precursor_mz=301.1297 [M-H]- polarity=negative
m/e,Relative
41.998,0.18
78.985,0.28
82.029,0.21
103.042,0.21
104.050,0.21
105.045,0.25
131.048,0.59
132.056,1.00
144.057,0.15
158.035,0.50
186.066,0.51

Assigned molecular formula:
C15H18N4O3
Can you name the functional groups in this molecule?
amide, lactam, methoxy, benzene ring, pyrazole
Report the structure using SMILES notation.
COCCN1CC(C(=O)Nc2ccc3[nH]ncc3c2)CC1=O
Which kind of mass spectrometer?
Orbitrap ID-X
Collision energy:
NCE 60%
